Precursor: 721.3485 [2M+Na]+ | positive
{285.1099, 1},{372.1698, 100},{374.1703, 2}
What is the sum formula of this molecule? C18H24FN3O3. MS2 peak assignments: 372.1698 C18H24FN3NaO3+. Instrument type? Bruker timsTOF Pro 2. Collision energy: 20/40/60 eV combined. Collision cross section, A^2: 272.6.
